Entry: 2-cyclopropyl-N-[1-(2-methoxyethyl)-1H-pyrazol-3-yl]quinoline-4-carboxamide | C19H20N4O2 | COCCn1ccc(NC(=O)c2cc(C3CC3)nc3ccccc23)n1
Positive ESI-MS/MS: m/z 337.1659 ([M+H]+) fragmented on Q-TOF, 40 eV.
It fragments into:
# Intense (over 30%)
337.166; 319.156; 170.096; 169.089; 168.081
# Moderate (5 to 30%)
309.171; 263.130; 196.076; 167.073; 142.065; 136.051; 128.050
Ion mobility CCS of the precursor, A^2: 177.0
